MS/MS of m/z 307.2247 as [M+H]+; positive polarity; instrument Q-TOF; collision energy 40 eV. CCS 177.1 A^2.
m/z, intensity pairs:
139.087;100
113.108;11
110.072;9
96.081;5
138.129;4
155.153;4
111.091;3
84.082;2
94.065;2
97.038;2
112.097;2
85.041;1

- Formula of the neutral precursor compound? C15H26N6O
- What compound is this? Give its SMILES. CCn1ncc(CNC(=O)N2CC(N3CCCC3)CC2C)n1
- State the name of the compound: N-[(2-ethyl-2H-1,2,3-triazol-4-yl)methyl]-5'-methyl-[1,3'-bipyrrolidine]-1'-carboxamide
